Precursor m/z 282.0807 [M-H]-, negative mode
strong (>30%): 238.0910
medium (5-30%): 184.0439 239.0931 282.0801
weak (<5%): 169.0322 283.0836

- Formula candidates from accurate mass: C13H17NO4S (+0.5 ppm), C12H15FN3O2P (-2.2 ppm), C10H15F2NO6 (+4.4 ppm), C9H17NO9 (-8.3 ppm); 28 CHNOPSFCl formulas within 10 ppm
- Deduce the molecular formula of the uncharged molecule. C13H17NO4S
- What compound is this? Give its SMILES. Cc1ccc(S(=O)(=O)N2CCC(C(=O)O)C2)cc1C
- Instrument: Bruker timsTOF Pro 2
- Energy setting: 20 eV
- CCS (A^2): 168.0
